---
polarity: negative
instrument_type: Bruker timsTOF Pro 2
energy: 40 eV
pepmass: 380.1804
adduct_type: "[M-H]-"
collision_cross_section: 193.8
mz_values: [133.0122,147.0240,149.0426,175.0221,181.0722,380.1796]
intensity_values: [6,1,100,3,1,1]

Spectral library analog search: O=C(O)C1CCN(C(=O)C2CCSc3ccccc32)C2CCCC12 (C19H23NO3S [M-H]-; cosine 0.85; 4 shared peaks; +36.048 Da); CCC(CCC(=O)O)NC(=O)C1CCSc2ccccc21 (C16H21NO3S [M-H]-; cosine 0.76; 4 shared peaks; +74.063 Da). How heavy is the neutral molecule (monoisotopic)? 381.1875. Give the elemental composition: C22H27N3OS. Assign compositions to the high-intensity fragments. 175.0221 C10H7OS-; 149.0426 C9H9S-; 133.0122 C8H5S-. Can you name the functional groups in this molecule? amide; thioether; benzene ring; pyridine; piperidine. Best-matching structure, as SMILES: O=C(NCCC1CCN(c2ccncc2)CC1)C1CCSc2ccccc21. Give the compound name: N-{2-[1-(pyridin-4-yl)piperidin-4-yl]ethyl}-3,4-dihydro-2H-1-benzothiopyran-4-carboxamide.
